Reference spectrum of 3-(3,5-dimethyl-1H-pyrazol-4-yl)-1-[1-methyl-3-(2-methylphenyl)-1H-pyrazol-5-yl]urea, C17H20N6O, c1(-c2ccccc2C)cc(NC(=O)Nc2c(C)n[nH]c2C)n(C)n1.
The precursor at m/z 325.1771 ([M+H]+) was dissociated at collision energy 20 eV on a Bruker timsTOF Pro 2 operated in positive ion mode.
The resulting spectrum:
strong (above 30% of base peak): m/z 188.1187; 214.0981; 325.1777
medium (5-30%): m/z 112.0873
weak (below 5%): m/z 138.0660
CCS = 185.2
